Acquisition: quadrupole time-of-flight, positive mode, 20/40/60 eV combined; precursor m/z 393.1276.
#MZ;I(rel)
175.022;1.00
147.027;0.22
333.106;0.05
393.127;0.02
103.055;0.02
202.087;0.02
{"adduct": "[M+H]+", "formula": "C22H20N2O3S", "smiles": "COC(=O)C(Cc1c[nH]c2ccccc12)NC(=O)c1sc2ccccc2c1C"}
